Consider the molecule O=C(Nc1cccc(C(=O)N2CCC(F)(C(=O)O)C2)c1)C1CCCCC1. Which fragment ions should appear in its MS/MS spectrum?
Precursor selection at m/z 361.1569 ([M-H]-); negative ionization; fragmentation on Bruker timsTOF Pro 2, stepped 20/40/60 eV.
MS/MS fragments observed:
m=361.157 h=999 [C19H22FN2O4-]; m=297.162 h=416; m=317.168 h=239 [C18H22FN2O2-]; m=257.131 h=170; m=245.130 h=158 [C14H17N2O2-]; m=147.057 h=153 [C8H7N2O-]; m=341.151 h=118 [C19H21N2O4-]; m=135.056 h=103 [C7H7N2O-]; m=202.124 h=94 [C13H16NO-]; m=255.114 h=65 [C15H15N2O2-]; m=187.087 h=51 [C11H11N2O-]; m=126.093 h=38 [C7H12NO-]; m=92.050 h=24 [C6H6N-]; m=145.041 h=24 [C8H5N2O-]
CCS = 186.3
